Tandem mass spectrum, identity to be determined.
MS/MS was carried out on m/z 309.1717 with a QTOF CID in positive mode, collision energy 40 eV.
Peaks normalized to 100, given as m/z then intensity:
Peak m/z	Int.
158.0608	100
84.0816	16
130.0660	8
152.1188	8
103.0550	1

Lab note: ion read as [M+H]+, so M = 309.1717 - 1.0073 = 308.1644 Da.
Accurate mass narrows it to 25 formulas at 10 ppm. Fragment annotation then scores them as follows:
C15H21FN4O2 -1.4 ppm, 100%
C18H20N4O +2.3 ppm, 100%
C16H25N2O2P -3.1 ppm, 100%
C8H18F2N10O +3.6 ppm, 100%
C12H22F2N4O3 -5.1 ppm, 100%
Equal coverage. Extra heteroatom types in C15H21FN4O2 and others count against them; C18H20N4O stands (+2.3 ppm, RDBE 11).
Which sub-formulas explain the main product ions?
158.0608 C10H8NO+, loss of C8H13N3
152.1188 C8H14N3+, loss of C10H7NO
130.0660 C9H8N+, loss of C9H13N3O; indolylmethyl (quinolinium)
84.0816 C5H10N+, loss of C13H11N3O; tetrahydropyridinium (piperidine type)
The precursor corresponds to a C18H20N4O species with structure Cc1[nH]c2ccccc2c1C(=O)N1CCCC(n2cccn2)C1.
